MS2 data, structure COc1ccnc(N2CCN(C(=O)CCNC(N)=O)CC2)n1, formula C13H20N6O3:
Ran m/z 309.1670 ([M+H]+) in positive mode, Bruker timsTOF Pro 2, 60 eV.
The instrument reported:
M/Z INTENSITY Ion
83.061 0.16 C4H7N2+
95.062 0.24 C5H7N2+
96.045 0.14 C5H6NO+
109.040 0.34 C5H5N2O+
124.087 0.14 C6H10N3+
137.058 0.10
152.083 1.00 C7H10N3O+
178.099 0.14 C9H12N3O+
Ion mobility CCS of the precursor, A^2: 164.4
